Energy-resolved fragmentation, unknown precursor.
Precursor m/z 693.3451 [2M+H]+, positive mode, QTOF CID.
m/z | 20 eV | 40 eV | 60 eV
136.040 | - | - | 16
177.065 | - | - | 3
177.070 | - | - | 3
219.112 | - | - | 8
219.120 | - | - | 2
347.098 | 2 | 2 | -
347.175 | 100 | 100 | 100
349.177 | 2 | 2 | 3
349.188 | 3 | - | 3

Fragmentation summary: 347.175 C22H23N2O2+; 136.040 C7H6NO2+. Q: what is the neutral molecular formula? C22H22N2O2. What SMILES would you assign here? Cn1ccc(C(=O)N2CCC(c3cccc4ccccc34)CC2)cc1=O.
